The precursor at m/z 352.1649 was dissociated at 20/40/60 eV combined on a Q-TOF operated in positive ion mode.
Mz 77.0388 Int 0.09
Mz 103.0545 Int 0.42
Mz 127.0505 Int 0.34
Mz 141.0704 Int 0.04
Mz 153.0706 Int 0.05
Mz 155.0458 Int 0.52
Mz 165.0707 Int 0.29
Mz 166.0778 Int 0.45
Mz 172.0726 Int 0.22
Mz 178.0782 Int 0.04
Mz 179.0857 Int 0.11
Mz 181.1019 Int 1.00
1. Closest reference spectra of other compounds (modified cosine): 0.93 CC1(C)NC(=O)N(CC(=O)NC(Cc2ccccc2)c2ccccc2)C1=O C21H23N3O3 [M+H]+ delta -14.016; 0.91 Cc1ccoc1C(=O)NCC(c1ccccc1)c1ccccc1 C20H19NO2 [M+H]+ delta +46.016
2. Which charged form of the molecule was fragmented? [M+H]+
3. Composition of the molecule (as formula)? C20H21N3O3
4. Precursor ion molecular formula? C20H22N3O3+
5. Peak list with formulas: 181.1019 C14H13+; 179.0857 C14H11+; 178.0782 C14H10+; 172.0726 C6H10N3O3+; 155.0458 C6H7N2O3+; 127.0505 C5H7N2O2+; 103.0545 C8H7+; 77.0388 C6H5+
6. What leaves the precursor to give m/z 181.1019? C6H9N3O3
7. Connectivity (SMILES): O=C(CN1C(=O)CCNC1=O)NC(Cc1ccccc1)c1ccccc1
8. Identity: 2-(2,6-dioxo-1,3-diazinan-1-yl)-N-(1,2-diphenylethyl)acetamide
